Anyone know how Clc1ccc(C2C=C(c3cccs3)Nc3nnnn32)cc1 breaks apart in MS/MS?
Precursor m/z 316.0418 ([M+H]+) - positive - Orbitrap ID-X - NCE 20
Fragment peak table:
Abundant (30-100%): 138.010, 273.025, 316.042 [C14H11ClN5S+]
Less abundant (5-30%): 109.010 [C6H5S+], 124.021 [C6H6NS+], 137.015, 165.021, 179.037, 246.014 [C13H9ClNS+], 259.021, 288.036
Low abundance (0-5%): 97.010, 110.006, 144.068, 149.016, 150.011, 151.032, 180.021, 194.038, 225.060
